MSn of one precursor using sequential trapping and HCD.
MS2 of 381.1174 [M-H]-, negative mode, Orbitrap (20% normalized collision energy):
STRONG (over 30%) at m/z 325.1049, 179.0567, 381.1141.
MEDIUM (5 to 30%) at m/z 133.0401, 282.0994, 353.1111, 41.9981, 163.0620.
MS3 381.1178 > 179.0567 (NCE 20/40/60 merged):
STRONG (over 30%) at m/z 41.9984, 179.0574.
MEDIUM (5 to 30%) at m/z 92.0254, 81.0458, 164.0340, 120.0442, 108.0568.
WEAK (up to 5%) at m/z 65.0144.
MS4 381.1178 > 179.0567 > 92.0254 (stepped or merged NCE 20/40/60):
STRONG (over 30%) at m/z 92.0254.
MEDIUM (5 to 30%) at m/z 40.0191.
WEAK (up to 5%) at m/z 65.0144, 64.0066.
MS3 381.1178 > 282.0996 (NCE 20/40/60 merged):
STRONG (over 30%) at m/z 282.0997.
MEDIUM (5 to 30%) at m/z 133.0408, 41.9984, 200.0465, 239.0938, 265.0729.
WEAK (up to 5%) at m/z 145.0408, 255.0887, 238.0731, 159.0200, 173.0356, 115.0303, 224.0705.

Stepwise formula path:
C15H13N10O3- -(C8H6N6O)-> C7H7N4O2- -(C3H5NO2)-> C4H2N3-
C15H13N10O3- -(CHN5O)-> C14H12N5O2-
Formula: C15H14N10O3
Smiles: Cn1ccnc1C1(CNC(=O)c2ccc(-c3nn[nH]n3)cn2)NC(=O)NC1=O
